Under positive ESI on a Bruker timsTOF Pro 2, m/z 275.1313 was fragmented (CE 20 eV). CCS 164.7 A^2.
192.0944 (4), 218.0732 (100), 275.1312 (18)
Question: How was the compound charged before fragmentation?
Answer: [M+H]+
Question: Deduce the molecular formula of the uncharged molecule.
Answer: C14H15FN4O
Question: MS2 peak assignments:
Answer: 218.0732 C11H9FN3O+; 192.0944 C10H11FN3+
Question: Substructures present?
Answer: urea; benzene ring; pyrazole; aryl fluoride
Question: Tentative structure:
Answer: c1c(F)cccc1-n1nc(NC(=O)NC2CC2)cc1C
